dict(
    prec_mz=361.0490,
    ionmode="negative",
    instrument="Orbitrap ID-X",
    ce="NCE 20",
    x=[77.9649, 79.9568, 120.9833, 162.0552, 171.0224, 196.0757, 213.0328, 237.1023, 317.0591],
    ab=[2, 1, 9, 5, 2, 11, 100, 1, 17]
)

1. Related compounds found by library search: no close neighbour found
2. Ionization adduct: [M-H]-
3. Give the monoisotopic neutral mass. 362.0573
4. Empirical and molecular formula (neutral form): C16H14N2O6S
5. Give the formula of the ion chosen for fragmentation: C16H13N2O6S-
6. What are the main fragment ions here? 317.0591 C15H13N2O4S-, 213.0328 C8H9N2O3S-, 196.0757 C13H10NO-, 120.9833 C2H3NO3S-
7. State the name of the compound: Phthalylsulfacetamide
8. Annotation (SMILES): C(C)(=O)NS(=O)(=O)c1ccc(NC(=O)c2ccccc2C(=O)O)cc1
